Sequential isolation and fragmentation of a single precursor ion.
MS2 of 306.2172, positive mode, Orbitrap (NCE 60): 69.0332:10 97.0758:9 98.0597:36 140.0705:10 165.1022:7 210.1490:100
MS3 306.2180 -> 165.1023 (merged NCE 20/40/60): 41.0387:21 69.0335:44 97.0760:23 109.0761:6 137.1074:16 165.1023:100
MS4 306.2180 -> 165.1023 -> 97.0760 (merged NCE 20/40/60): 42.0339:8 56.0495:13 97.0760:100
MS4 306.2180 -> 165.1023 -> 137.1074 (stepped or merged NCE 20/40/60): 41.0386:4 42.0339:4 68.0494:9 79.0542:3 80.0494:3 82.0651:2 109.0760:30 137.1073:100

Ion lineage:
C17H28N3O2+ -(C8H15NO)-> C9H13N2O+ -(C4H4O)-> C5H9N2+
C17H28N3O2+ -(C8H15NO)-> C9H13N2O+ -(CO)-> C8H13N2+
Q: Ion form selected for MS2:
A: [M+H]+
Q: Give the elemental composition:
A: C17H27N3O2
Q: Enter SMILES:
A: Cc1cc(C)n(CCCC(=O)N2CCC3(CCCO3)CC2)n1
